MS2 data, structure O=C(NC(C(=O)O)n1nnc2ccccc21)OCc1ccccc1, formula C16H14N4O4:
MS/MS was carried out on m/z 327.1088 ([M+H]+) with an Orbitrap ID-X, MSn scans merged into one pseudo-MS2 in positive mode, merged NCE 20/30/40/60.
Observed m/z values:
TALL, >30%: [120.0555,65.0385]
MEDIUM, 5-30%: [92.0494]
